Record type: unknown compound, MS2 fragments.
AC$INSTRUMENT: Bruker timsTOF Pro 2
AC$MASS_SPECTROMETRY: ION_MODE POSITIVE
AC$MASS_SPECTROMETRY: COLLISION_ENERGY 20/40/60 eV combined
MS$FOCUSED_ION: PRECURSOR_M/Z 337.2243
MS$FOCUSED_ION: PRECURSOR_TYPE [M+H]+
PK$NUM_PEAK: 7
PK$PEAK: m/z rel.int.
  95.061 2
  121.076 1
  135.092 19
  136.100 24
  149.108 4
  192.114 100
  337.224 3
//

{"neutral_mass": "336.2161", "precursor_ion": "C17H29N4O3+", "formula": "C17H28N4O3", "rdbe": "6", "groups": "urea; morpholine; imidazole", "smiles": "CCOCC1CN(C(=O)NCC2CCCn3cc(C)nc32)CCO1"}
